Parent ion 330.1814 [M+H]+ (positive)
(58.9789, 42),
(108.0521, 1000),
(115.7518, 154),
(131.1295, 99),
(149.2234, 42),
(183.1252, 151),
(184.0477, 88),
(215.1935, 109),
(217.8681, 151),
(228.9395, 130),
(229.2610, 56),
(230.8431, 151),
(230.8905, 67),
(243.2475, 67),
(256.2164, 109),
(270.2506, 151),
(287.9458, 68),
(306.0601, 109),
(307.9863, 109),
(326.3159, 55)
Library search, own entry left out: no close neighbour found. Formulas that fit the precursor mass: C18H23N3O3 (+0.6 ppm), C11H20FN9O2 (+5.2 ppm), C18H26ClF2N (+5.9 ppm); 35 CHNOPSFCl formulas within 10 ppm. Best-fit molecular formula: C18H23N3O3. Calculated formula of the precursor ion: C18H24N3O3+. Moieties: ester, amide, benzene ring, pyrazole. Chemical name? tert-butyl 3-{[(1,3-dimethyl-1H-pyrazol-5-yl)formamido]methyl}benzoate. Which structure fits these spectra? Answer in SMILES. Cc1cc(C(=O)NCc2cccc(C(=O)OC(C)(C)C)c2)n(C)n1. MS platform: Bruker timsTOF Pro 2. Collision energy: 60 eV. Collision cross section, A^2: 265.1.
